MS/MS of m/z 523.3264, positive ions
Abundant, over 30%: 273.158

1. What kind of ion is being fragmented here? [2M+Na]+
2. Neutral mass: 250.1681
3. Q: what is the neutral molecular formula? C14H22N2O2
4. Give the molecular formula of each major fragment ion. 273.158 C14H22N2NaO2+
5. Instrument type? Bruker timsTOF Pro 2
6. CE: 40 eV
7. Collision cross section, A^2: 231.8
